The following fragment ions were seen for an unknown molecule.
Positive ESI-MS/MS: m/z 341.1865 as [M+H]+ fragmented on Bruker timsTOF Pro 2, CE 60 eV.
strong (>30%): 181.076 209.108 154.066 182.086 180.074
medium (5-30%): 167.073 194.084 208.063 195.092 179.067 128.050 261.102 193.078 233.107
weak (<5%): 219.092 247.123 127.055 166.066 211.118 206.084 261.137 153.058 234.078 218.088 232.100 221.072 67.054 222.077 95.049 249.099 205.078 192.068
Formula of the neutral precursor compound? C20H24N2O3. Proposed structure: CCn1c2ccccc2c2cc(NC(=O)C(O)C(C)(O)CC)ccc21.
